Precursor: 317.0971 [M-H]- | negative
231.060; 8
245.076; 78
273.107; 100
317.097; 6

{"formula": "C16H18N2O3S", "smiles": "COCc1csc(C=Cc2ncc(C(=O)O)c(C(C)C)n2)c1", "name": "2-{2-[4-(methoxymethyl)thiophen-2-yl]ethenyl}-4-(propan-2-yl)pyrimidine-5-carboxylic acid", "instrument": "Bruker timsTOF Pro 2", "collision_energy": "20 eV", "ccs": "265.0"}
